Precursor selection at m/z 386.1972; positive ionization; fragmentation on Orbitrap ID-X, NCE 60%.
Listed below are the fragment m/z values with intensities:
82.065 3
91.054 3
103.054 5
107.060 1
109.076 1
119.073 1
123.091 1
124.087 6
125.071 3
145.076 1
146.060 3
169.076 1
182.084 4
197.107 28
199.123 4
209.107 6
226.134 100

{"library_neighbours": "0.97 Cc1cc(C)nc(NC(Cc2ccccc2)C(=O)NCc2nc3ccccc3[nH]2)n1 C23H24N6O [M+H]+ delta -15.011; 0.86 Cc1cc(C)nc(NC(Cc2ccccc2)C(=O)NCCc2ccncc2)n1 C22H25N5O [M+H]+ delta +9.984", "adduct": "[M+H]+", "candidate_formulas": "C15H33ClN3O4P (+0.5 ppm), C23H23N5O (-0.9 ppm), C13H29F2N7S2 (+1.4 ppm), C12H28FN7O4S (-2.1 ppm), C12H25F2N7O5 (+3.6 ppm); 28 CHNOPSFCl formulas within 5 ppm", "formula": "C23H23N5O", "groups": "amide, benzene ring, indole, pyrimidine", "smiles": "Cc1cc(C)nc(NC(Cc2ccccc2)C(=O)Nc2cccc3[nH]ccc23)n1"}
